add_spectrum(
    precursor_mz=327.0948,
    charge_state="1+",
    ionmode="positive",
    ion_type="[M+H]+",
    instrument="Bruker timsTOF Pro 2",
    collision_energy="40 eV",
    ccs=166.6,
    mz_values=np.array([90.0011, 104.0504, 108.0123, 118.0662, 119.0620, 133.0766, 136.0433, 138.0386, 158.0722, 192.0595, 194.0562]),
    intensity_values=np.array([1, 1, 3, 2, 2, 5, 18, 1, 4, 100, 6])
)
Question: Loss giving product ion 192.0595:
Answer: C4H9NO2S
Question: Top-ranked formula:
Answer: C13H18N4O2S2
Question: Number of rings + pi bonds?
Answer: 7
Question: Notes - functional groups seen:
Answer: sulfonamide; thioether; benzene ring
Question: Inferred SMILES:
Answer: CCS(=O)(=O)NCCSc1nnc(-c2ccccc2)n1C
